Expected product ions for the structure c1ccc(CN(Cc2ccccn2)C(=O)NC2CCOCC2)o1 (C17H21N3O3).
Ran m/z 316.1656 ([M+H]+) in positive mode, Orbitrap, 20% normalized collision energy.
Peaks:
> 30 %: 189.102 [C11H13N2O+]. 5–30 %: 81.033 [C5H5O+]; 121.076 [C7H9N2+].
